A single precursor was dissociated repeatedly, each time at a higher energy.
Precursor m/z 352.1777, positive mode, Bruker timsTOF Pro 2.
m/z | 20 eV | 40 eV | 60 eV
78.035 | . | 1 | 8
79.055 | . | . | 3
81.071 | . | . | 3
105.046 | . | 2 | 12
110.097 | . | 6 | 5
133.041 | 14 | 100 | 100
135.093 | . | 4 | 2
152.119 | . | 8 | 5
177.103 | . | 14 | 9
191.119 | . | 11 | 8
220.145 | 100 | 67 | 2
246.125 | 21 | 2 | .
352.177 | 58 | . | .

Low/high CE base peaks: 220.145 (C12H18N3O+) / 133.041 (C7H5N2O+).
Q: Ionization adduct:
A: [M+H]+
Q: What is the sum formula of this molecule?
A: C19H21N5O2
Q: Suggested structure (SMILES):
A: C1CCC2CN(C(=O)c3cc(C#N)[nH]c3C)CC12c1nnc(C2CC2)o1
